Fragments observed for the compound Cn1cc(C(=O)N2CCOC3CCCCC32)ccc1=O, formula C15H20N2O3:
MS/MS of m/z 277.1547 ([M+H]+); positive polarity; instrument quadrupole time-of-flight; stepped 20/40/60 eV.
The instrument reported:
277.156   100; 138.056   50; 140.108   11; 110.061   8; 84.045   6; 109.053   5; 108.045   5; 120.045   3
Ion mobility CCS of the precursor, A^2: 170.3
